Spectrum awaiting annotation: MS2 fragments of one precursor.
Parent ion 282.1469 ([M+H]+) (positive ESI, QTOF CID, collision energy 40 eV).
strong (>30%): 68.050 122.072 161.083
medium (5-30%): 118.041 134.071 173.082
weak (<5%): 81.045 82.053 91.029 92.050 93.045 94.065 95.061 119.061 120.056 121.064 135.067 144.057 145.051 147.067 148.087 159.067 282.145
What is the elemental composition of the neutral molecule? C14H15N7. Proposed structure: c12nnc(C3CC3)n1CCN(c1nc(C)cc(C#N)n1)C2. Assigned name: 2-{3-cyclopropyl-5H,6H,7H,8H-[1,2,4]triazolo[4,3-a]pyrazin-7-yl}-6-methylpyrimidine-4-carbonitrile.
